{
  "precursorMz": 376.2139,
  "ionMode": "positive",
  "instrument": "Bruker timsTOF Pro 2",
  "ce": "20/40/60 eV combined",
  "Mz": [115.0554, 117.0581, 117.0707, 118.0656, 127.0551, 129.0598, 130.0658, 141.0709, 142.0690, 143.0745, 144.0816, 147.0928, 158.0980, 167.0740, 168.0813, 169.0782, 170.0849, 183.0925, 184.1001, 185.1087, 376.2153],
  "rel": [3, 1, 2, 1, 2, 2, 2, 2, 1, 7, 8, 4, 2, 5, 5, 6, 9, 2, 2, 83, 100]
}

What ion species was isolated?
[M+H]+
Which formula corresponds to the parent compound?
C22H25N5O
Count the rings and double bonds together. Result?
13
Substructure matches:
amide; aniline nitrogen; benzene ring; pyridine; pyrrolidine; pyrazole
Compound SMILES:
Cc1cc(C)n(-c2ccccc2CNC(=O)c2cc(N3CCCC3)ccn2)n1
